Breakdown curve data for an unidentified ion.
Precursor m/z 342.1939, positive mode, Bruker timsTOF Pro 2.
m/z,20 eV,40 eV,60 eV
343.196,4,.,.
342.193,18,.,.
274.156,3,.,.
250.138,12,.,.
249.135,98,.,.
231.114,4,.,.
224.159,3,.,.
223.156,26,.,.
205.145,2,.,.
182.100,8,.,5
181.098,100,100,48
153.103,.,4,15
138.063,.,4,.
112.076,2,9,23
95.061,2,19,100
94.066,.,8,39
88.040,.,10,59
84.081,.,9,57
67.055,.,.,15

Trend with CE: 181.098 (C9H13N2O2+) dominant early, 95.061 (C5H7N2+) dominant late.
Question: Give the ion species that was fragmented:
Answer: [M+H]+
Question: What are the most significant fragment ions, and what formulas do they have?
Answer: 249.135 C12H17N4O2+; 223.156 C11H19N4O+; 181.098 C9H13N2O2+; 153.103 C8H13N2O+; 112.076 C6H10NO+; 95.061 C5H7N2+; 94.066 C6H8N+; 84.081 C5H10N+
Question: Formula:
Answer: C18H23N5O2
Question: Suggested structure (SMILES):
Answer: O=C(NCCn1cccn1)C1CCCN(C(=O)Nc2ccccc2)C1
Question: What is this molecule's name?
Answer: N1-phenyl-N3-[2-(1H-pyrazol-1-yl)ethyl]piperidine-1,3-dicarboxamide
